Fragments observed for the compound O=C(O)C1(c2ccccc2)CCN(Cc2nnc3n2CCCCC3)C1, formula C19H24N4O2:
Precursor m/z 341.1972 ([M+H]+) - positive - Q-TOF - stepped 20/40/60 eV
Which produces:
#Product m/z	Int.
91.055	49
105.070	21
117.070	61
129.071	76
131.086	22
138.103	51
146.097	318
158.097	50
176.108	172
186.092	28
204.103	999
341.198	635
